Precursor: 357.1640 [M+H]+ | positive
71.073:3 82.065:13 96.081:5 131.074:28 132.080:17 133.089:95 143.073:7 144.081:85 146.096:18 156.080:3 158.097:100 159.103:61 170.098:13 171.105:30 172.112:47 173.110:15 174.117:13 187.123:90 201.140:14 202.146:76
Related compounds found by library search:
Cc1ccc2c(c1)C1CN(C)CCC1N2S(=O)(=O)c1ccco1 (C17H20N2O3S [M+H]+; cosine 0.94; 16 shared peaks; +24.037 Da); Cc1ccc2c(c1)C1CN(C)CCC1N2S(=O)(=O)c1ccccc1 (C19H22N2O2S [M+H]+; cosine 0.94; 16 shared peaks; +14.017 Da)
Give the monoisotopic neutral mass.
356.1558
Formula:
C20H24N2O2S
Which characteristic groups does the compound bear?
tertiary amine; aniline nitrogen; sulfonamide; benzene ring; piperidine
Identify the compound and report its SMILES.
Cc1ccc(S(=O)(=O)N2c3ccc(C)cc3C3CN(C)CCC32)cc1
Instrument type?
Bruker timsTOF Pro 2
Energy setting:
40 eV
CCS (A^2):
184.3
